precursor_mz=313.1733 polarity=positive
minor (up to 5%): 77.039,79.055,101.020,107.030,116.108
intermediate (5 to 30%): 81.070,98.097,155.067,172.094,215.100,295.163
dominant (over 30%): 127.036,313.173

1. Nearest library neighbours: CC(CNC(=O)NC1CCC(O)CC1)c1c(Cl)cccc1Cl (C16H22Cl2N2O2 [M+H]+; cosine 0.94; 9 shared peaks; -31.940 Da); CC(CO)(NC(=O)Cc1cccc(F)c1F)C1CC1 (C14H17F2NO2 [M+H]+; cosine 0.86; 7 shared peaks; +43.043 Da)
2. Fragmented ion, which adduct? [M+H]+
3. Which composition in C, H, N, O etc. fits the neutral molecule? C16H22F2N2O2
4. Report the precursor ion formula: C16H23F2N2O2+
5. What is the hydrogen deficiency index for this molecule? 6
6. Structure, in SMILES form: CC(CNC(=O)NC1CCC(O)CC1)c1ccc(F)c(F)c1
7. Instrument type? Bruker timsTOF Pro 2
8. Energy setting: 20/40/60 eV combined
9. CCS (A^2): 174.0
